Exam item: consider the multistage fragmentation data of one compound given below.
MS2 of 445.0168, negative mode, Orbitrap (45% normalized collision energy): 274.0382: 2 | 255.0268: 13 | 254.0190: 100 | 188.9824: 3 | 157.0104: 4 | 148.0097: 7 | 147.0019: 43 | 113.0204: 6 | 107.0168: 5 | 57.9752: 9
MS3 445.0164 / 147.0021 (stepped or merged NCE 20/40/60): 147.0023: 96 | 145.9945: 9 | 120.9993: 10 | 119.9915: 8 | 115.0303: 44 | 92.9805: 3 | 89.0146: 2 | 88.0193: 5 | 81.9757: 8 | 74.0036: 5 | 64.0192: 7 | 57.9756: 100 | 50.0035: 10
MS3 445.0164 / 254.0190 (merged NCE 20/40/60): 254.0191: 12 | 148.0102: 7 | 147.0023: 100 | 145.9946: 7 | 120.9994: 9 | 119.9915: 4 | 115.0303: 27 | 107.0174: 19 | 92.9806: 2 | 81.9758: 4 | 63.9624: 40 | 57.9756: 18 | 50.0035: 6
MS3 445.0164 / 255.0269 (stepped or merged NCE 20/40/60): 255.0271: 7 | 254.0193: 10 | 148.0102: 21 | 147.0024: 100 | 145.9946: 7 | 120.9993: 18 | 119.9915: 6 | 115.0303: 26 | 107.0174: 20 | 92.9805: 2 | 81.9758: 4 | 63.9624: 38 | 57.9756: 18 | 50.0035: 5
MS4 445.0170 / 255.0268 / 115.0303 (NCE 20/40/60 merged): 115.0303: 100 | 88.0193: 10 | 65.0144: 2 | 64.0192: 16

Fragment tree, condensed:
C17H15F2N2O4S3-, minus C10H12F2O4S2 gives C7H3N2S-
C17H15F2N2O4S3-, minus C7H5F2O2S gives C10H10N2O2S2-
C17H15F2N2O4S3-, minus C7H4F2O2S gives C10H11N2O2S2-
Name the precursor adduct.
[M-H]-
Give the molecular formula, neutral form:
C17H16F2N2O4S3
Connectivity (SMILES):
CCCS(=O)(=O)c1nc2ccc(NS(=O)(=O)Cc3cc(F)cc(F)c3)cc2s1
Name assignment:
1-(3,5-DIFLUOROPHENYL)-N-[2-(PROPANE-1-SULFONYL)-1,3-BENZOTHIAZOL-6-YL]METHANESULFONAMIDE
